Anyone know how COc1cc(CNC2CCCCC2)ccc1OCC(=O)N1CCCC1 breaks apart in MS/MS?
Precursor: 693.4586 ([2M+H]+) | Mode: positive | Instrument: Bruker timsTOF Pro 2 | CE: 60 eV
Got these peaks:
m=84.0807;h=18 m=112.0760;h=100 m=248.1290;h=39
